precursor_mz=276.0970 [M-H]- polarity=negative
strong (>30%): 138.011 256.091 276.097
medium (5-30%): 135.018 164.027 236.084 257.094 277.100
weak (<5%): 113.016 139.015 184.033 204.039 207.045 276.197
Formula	C11H14F3N3O2
Fragments	256.091 C11H12F2N3O2-, 236.084 C11H11FN3O2-, 164.027 C7H3FN3O-, 138.011 C5HFN3O-, 135.018 C4H2F3N2-
Neutral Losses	FH (hydrogen fluoride) to 256.091
Groups	amide, imidazole, trifluoromethyl
Smiles	CCOC1CC(NC(=O)c2nc[nH]c2C(F)(F)F)C1
Name	N-[(1s,3s)-3-ethoxycyclobutyl]-5-(trifluoromethyl)-1H-imidazole-4-carboxamide
Instrument	Bruker timsTOF Pro 2
Collision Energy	20 eV
Ccs	164.0
